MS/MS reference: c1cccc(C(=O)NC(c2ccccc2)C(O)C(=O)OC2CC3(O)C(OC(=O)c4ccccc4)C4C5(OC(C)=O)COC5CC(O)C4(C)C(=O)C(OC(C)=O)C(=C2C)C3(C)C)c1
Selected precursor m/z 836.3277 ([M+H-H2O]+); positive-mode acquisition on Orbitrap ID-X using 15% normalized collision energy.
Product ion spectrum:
- +++ (> 30 %): 240.1013 [C15H14NO2+] 268.0962 [C16H14NO3+] 286.1077 [C16H16NO4+] 309.1489
